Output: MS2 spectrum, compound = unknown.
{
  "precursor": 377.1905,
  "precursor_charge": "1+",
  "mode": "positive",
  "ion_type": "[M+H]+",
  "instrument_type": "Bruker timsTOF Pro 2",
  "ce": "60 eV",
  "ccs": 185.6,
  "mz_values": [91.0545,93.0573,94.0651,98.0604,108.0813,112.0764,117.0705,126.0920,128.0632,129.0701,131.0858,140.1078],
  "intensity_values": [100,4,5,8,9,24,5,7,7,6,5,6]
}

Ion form [M+H]+; neutral M computed as 377.1905 - 1.0073 = 376.1832.
Elemental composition C20H28N2O3S (+3.1 ppm, RDBE 8), picked from 75 formulas within 10 ppm.
Product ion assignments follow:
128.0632 C10H8+, loss of C10H21N2O3S
112.0764 C6H10NO+, loss of C14H19NO2S
108.0813 C7H10N+, loss of C13H19NO3S
98.0604 C5H8NO+, loss of C15H21NO2S
91.0545 C7H7+, loss of C13H22N2O3S; benzyl/tropylium
Matched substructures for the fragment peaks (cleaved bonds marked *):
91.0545 *C(*)c1ccccc1
Note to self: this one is N=S1(=O)CCC2(CC1)CN(C(=O)CC1CC(c3ccccc3)C1)CCO2, C20H28N2O3S.
